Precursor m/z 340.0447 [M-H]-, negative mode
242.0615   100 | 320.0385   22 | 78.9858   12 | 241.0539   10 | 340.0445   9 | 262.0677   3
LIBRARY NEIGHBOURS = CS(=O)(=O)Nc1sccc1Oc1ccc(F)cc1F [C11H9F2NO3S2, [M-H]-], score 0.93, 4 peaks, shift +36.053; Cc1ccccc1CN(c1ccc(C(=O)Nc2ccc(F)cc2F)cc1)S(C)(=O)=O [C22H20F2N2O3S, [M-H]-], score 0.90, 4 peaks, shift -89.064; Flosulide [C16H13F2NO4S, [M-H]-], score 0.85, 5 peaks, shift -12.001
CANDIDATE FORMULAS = C14H11N7S2 (+0.7 ppm), C19H5F2N5 (+2.0 ppm), C15H13F2NO4S (-4.0 ppm), C9H12F5NO7 (-4.2 ppm); 49 CHNOPSFCl formulas within 5 ppm
FORMULA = C15H13F2NO4S
RDBE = 9
CLASS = Benzenoids > Benzene and substituted derivatives > Diphenylethers
SMILES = CC(=O)c1ccc(NS(C)(=O)=O)c(Oc2ccc(F)cc2F)c1
INSTRUMENT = Orbitrap ID-X
COLLISION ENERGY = NCE 20
